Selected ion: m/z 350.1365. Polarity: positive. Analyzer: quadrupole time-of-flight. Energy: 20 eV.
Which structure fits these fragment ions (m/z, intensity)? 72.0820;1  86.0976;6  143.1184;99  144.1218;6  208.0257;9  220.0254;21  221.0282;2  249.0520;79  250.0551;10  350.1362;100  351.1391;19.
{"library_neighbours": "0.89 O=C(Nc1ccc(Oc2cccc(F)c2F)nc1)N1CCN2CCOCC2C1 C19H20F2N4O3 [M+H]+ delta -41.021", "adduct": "[M+H]+", "formula": "C17H23N3OS2", "name": "N,N-diethyl-2-[2-(2-methyl-1,3-thiazol-4-yl)-4H,5H,6H,7H-thieno[3,2-c]pyridin-5-yl]acetamide", "smiles": "CCN(CC)C(=O)CN1CCc2sc(-c3csc(C)n3)cc2C1"}
